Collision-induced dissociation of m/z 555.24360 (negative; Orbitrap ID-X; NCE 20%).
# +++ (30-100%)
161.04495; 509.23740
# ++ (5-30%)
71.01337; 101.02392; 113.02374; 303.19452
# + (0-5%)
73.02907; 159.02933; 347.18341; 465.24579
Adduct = [M+HCOO]-
Diagnostic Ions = 113.02374 = hexuronic-acid or hexose ring fragment
Formula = C26H38O10
Rdbe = 8
Class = Lipids and lipid-like molecules > Prenol lipids > Terpene glycosides
Groups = lactone; ketone; alcohol; glycoside
Smiles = C1(O)C(CO)OC(OC2CCC3(C)C(C(=O)CC4=CCOC4=O)C(=C)CCC3C2(C)CO)C(O)C1O
